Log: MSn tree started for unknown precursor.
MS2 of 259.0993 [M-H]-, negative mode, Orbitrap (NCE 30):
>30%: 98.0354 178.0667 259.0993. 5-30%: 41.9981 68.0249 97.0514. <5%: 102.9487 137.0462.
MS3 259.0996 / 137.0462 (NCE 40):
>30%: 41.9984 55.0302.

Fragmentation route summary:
C13H12FN4O-, minus C8H7F gives C5H5N4O-
Q: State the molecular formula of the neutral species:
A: C13H13FN4O
Q: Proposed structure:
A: O=C(NCc1ncn[nH]1)C1CC1c1ccc(F)cc1
